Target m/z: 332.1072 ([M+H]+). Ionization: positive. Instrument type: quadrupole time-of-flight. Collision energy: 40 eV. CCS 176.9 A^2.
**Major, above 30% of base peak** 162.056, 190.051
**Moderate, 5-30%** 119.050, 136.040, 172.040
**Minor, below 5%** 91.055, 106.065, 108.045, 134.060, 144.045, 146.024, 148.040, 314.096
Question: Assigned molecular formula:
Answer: C16H17N3O3S
Question: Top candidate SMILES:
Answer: CCc1nc(NC(=O)c2cccc3c2OC(C)C(=O)N3)sc1C
